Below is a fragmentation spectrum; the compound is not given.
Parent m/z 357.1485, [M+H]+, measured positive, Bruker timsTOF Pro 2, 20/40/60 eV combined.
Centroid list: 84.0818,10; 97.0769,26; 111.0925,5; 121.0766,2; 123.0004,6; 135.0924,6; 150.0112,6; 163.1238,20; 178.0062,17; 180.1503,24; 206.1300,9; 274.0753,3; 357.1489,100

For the [M+H]+ case the neutral comes to 357.1485 - 1.0073 = 356.1412 Da.
Formula: C19H21ClN4O, +2.3 ppm, RDBE 11 (one of 79 candidates at 10 ppm).
Assigned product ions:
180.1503 C10H18N3+, loss of C9H4ClNO
178.0062 C9H5ClNO+, loss of C10H17N3
163.1238 C10H15N2+, loss of C9H7ClN2O
150.0112 C8H5ClN+, loss of C11H17N3O
135.0924 C8H11N2+, loss of C11H11ClN2O
97.0769 C5H9N2+, loss of C14H13ClN2O
84.0818 C5H10N+, loss of C14H12ClN3O; tetrahydropyridinium (piperidine type)
Product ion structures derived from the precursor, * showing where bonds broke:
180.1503 *N1CCCCC1c1nccn1CC
178.0062 *C(=O)c1cc2cc(Cl)ccc2[nH]1
163.1238 *CCCCC(*)c1nccn1CC
150.0112 *c1cc2cc(Cl)ccc2[nH]1
With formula C19H21ClN4O, the structure that explains the spectrum is CCn1ccnc1C1CCCCN1C(=O)c1cc2cc(Cl)ccc2[nH]1.
